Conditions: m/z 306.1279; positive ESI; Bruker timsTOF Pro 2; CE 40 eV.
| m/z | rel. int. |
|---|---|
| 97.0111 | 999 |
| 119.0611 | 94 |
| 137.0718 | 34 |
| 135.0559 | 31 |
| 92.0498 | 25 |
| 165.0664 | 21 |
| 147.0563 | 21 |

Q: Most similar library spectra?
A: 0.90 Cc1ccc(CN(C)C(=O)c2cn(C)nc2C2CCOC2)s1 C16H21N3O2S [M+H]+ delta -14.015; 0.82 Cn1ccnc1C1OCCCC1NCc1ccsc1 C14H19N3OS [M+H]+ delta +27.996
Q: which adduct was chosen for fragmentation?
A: [M+H]+
Q: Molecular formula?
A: C15H19N3O2S
Q: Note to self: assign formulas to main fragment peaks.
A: 137.0718 C7H9N2O+, 135.0559 C7H7N2O+, 119.0611 C7H7N2+, 97.0111 C5H5S+
Q: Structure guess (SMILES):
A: CCN(Cc1cccs1)C(=O)c1c[nH]nc1C1CCOC1
